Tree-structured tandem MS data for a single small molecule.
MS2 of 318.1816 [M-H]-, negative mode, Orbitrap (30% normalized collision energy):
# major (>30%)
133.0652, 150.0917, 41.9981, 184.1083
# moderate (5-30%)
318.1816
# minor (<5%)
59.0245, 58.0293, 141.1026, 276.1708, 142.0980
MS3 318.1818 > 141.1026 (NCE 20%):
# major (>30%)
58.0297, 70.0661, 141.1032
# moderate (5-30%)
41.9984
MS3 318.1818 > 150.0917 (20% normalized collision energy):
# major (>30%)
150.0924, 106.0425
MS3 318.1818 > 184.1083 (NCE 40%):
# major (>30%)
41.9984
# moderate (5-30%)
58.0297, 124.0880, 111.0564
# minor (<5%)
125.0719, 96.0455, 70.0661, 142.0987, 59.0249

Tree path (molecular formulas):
C17H24N3O3- -(C10H11NO2)-> C7H13N2O-
C17H24N3O3- -(C8H12N2O2)-> C9H12NO-
C17H24N3O3- -(C9H10O)-> C8H14N3O2-
Formula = C17H25N3O3
Smiles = CC(=O)N1CCC(NC(=O)NC(C)Cc2ccc(O)cc2)CC1
